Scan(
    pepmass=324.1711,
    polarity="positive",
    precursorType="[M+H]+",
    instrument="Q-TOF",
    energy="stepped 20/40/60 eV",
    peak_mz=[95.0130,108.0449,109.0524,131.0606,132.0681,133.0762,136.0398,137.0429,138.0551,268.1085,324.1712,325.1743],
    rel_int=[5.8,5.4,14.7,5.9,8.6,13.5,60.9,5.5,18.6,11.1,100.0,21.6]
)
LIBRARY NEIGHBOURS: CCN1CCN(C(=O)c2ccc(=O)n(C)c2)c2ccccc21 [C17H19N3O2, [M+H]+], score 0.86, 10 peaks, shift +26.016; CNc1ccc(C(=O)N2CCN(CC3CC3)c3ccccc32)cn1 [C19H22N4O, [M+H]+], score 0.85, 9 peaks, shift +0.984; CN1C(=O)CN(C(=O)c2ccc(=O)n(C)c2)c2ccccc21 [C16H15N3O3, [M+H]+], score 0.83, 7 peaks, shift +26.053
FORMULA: C19H21N3O2
FRAGMENTS: 268.1085 C15H14N3O2+, 138.0551 C7H8NO2+, 136.0398 C7H6NO2+, 133.0762 C8H9N2+, 132.0681 C8H8N2+, 131.0606 C8H7N2+, 109.0524 C6H7NO+, 108.0449 C6H6NO+
SMILES: Cn1cc(C(=O)N2CCN(CC3CC3)c3ccccc32)ccc1=O
